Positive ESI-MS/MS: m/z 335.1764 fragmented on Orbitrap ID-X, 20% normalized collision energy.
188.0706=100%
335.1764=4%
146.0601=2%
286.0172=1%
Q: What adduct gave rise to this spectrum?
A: [M+H-H2O]+
Q: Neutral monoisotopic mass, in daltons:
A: 352.1787
Q: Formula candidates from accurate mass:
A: C15H30Cl2N4O (+0.1 ppm), C13H26ClFN6O2 (+2.0 ppm), C21H24N2O3 (+2.8 ppm); 24 CHNOPSFCl formulas within 5 ppm
Q: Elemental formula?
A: C21H24N2O3
Q: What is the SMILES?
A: O=C(NCC(O)c1cc(C)cc(C)c1)c1ccc2c(c1)CCN2C(C)=O
